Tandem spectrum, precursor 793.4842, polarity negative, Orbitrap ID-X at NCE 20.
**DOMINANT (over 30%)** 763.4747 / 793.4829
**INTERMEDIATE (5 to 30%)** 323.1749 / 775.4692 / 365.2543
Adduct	[M-H]-
Formula	C43H66N6O8
Smiles	CCN(CC)CCCCC(NC(=O)C(CC(C)C)NC(=O)C(C)NC(=O)C(Cc1ccccc1)NC(=O)c1ccc(C(C)(C)C)cc1)C(=O)NC(CO)C(=O)OC
